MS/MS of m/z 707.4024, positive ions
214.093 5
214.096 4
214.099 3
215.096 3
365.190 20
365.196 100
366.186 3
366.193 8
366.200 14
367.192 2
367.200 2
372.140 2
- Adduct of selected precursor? [2M+Na]+
- What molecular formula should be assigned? C19H26N4O2
- Product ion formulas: 214.096 C10H13N3NaO+
- In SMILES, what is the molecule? O=C(NCCC1=CCCCC1)N1CCN(C(=O)c2ccccn2)CC1
- Instrument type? Bruker timsTOF Pro 2
- Collision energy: 60 eV
- Collision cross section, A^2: 264.3
